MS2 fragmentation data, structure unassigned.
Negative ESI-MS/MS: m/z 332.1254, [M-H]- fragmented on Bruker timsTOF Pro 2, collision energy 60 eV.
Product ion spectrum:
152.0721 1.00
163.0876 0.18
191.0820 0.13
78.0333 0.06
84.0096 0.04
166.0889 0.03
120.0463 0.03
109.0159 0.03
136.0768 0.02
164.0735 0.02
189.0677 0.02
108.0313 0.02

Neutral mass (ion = [M-H]-): 332.1254 + 1.0073 = 333.1327 Da.
With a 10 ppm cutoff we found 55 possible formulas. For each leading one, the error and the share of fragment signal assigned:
C16H19N3O5 +0.6 ppm, 100%
C11H20ClN7O3 +3.2 ppm, 100%
C10H20N7O4P +3.7 ppm, 100%
C14H24NO6P -4.3 ppm, 100%
C15H24ClNO5 -4.9 ppm, 100%
Equal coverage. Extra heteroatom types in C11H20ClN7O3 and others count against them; C16H19N3O5 stands (+0.6 ppm, RDBE 9).
Key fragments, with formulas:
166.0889 C9H12NO2-, loss of C7H6N2O3
163.0876 C9H11N2O-, loss of C7H7NO4
152.0721 C8H10NO2-, loss of C8H8N2O3
84.0096 C3H2NO2-, loss of C13H16N2O3
Explained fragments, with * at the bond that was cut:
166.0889 *CN1C(=O)C2CCCCC2C1=O
152.0721 *N1C(=O)C2CCCCC2C1=O
84.0096 *CC(=O)NC(*)=O
Compound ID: 3-[2-(1,3-dioxo-octahydro-1H-isoindol-2-yl)acetyl]-1-[(furan-2-yl)methyl]urea; molecular formula C16H19N3O5; SMILES O=C(CN1C(=O)C2CCCCC2C1=O)NC(=O)NCc1ccco1
